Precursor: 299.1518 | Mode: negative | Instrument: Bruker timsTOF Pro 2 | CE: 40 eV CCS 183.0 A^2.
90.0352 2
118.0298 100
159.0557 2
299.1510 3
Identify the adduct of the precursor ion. [M-H]-. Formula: C16H20N4O2. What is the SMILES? O=C(NCC1CCNCC1)c1cc(-c2ccccc2O)[nH]n1.
